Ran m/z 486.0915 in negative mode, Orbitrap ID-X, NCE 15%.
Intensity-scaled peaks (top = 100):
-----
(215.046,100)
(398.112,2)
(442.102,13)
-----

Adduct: [M-H]-
Candidate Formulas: C13H14F5N9O6 (+0.1 ppm), C23H16F3N3O6 (-0.7 ppm), C19H28Cl2FNO6S (-2.2 ppm), C16H22FNO15 (+2.9 ppm); 208 CHNOPSFCl formulas within 5 ppm
Formula: C23H16F3N3O6
Fragments: 442.102 C22H15F3N3O4-
Groups: carboxylic acid; benzene ring; pyrimidine; trifluoromethyl
Smiles: Cn1c(=O)oc2cc(-n3cc(C(=O)O)c(=O)n(C4CCc5c4cccc5C(F)(F)F)c3=O)ccc21
Name: Fulacimstat
